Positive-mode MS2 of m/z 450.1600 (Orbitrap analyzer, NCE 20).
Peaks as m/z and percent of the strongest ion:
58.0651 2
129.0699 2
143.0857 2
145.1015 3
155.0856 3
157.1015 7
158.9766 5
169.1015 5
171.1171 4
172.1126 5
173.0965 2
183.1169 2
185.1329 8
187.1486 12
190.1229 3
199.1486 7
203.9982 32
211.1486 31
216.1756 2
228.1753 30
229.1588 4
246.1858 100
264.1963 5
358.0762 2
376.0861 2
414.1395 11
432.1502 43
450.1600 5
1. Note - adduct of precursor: [M+H]+
2. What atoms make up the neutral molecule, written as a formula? C24H29Cl2NO3
3. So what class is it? Organoheterocyclic compounds > Tetrahydroisoquinolines
4. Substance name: Mevidalen
5. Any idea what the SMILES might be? CC1c2cccc(CCC(C)(C)O)c2CC(CO)N1C(=O)Cc1c(Cl)cccc1Cl
